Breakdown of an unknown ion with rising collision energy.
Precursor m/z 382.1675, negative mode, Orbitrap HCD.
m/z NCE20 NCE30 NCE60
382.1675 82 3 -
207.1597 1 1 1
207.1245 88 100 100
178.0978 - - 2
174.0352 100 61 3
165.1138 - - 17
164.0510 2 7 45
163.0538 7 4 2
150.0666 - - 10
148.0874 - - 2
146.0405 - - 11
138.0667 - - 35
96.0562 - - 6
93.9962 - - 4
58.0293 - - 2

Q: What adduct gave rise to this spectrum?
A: [M-H]-
Q: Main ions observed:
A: 207.1245 C10H15N4O-, 165.1138 C8H13N4-, 146.0405 C9H5FN-, 138.0667 C6H8N3O-
Q: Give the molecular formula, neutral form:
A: C20H22FN5O2
Q: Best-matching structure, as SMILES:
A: CC(=O)Nc1cn[nH]c1C1CCCN(C(=O)Cc2c[nH]c3cc(F)ccc23)C1
